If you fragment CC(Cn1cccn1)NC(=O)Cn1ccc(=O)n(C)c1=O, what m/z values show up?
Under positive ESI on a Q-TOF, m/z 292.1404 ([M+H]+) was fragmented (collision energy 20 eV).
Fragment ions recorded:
m/z, Height %, assignment
82.0296, 3, C4H4NO+
126.1031, 4, C6H12N3+
139.0507, 25, C6H7N2O2+
166.0615, 13, C7H8N3O2+
167.0458, 45, C7H7N2O3+
224.1032, 100, C10H14N3O3+
292.1401, 28, C13H18N5O3+
